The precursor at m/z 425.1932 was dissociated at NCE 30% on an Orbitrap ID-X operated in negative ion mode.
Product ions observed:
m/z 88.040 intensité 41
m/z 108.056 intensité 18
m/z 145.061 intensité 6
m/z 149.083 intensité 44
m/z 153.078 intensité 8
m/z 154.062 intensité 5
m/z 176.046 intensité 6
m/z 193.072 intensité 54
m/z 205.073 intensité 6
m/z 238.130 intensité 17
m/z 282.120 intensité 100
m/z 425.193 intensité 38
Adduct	[M-H]-
Formula	C21H26N6O4
Groups	carboxylic acid, amide, primary amine, benzene ring, indole, imidazole
Smiles	Cc1[nH]c2ccccc2c1CC(NC(=O)C(N)Cc1cnc[nH]1)C(=O)NC(C)C(=O)O
Name	His-[D-2-ME-Trp]-Ala
